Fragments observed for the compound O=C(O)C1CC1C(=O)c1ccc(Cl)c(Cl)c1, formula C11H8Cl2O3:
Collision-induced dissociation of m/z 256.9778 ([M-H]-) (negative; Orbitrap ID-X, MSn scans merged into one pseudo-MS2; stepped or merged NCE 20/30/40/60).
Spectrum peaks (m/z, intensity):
{"mz": [67.019, 113.040, 141.034, 144.961, 177.011, 197.964, 212.987, 256.977],
 "intensity": [0.16, 0.05, 0.18, 0.07, 0.23, 0.63, 1.00, 0.39],
 "assignment": ["C4H3O-", "", "C10H5O-", "C6H3Cl2-", "C10H6ClO-", "C9H4Cl2O-", "C10H7Cl2O-", "C11H7Cl2O3-"]}
